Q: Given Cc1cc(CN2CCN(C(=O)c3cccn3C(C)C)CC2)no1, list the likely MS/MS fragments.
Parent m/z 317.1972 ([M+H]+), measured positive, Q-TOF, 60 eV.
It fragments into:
strong (>30%): 94.0294
medium (5-30%): 66.0348 136.0763
